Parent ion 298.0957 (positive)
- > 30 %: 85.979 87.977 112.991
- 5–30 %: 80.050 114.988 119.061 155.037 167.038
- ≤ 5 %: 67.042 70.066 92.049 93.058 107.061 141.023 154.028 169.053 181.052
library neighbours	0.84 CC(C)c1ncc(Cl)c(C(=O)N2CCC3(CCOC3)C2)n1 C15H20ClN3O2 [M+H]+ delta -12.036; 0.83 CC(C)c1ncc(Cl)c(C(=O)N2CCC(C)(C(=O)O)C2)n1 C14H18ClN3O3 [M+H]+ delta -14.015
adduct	[M+H]+
candidate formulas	C12H8FN9 (-0.8 ppm), C13H16ClN3O3 (+1.4 ppm), C11H12FN5O4 (+3.7 ppm); 36 CHNOPSFCl formulas within 10 ppm
formula	C13H16ClN3O3
fragments	167.038 C8H8ClN2+, 155.037 C7H8ClN2+, 112.991 C4H2ClN2+
smiles	CC(C)c1ncc(Cl)c(C(=O)N(CC(=O)O)C2CC2)n1
instrument	Bruker timsTOF Pro 2
collision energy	60 eV
ccs	160.1
